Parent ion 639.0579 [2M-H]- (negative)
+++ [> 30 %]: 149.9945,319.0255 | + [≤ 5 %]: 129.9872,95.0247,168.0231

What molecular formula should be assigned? C9H10F2N6OS2
Major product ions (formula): 149.9945 C3H2F2N3S-
Rings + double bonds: 7
In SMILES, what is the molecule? CNc1nc(CNC(=O)Nc2nnc(C(F)F)s2)cs1
Which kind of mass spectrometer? Bruker timsTOF Pro 2
Collision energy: 20/40/60 eV combined
Collision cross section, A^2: 214.6
